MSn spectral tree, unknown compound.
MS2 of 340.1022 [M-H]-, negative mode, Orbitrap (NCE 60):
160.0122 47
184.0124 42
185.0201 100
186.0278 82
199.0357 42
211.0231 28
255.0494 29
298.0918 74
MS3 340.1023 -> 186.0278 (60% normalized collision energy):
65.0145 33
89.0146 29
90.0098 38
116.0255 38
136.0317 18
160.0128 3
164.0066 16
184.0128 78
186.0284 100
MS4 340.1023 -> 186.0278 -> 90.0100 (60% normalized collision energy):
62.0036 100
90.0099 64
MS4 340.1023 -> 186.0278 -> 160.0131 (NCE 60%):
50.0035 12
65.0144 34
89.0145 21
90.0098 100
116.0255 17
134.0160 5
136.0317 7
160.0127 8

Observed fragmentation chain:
C14H13F3N5O2- -(C7H10N2O2)-> C7H3F3N3- -(C2H2)-> C5HF3N3-
formula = C14H14F3N5O2
smiles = CC(=O)N1CCN(C(=O)c2cncc3[nH]c(C(F)(F)F)nc23)CC1
